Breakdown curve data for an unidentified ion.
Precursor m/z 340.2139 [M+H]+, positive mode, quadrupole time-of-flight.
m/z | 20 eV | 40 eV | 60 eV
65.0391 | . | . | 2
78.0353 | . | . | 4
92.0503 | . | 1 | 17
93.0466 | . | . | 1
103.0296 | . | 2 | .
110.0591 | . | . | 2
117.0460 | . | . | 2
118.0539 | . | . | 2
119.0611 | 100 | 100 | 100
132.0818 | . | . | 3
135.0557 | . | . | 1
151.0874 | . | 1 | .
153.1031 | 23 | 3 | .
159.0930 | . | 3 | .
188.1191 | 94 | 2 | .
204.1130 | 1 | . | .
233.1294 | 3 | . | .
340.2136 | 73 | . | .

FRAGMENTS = 188.1191 C11H14N3+; 153.1031 C8H13N2O+; 119.0611 C7H7N2+; 92.0503 C6H6N+
FORMULA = C19H25N5O
SMILES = CN(C)Cc1cc(OC2CCN(Cc3cc(C#N)n(C)c3)C2)ccn1
